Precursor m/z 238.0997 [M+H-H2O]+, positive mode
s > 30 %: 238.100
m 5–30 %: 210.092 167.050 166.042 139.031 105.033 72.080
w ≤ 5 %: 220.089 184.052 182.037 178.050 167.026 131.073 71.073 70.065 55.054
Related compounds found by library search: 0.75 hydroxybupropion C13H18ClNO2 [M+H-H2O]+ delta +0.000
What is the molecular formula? C13H18ClNO2
Elemental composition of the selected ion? C13H17ClNO+
Give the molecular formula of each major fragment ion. 166.042 C9H9ClN+, 139.031 C8H8Cl+, 131.073 C9H9N+, 105.033 C7H5O+, 72.080 C4H10N+
Calculate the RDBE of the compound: 5
Compound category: Oxazinanes
Common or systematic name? Radafaxine
Propose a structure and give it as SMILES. OC1(c2cccc(Cl)c2)OCC(C)(C)NC1C
MS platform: Orbitrap ID-X
Which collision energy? NCE 20
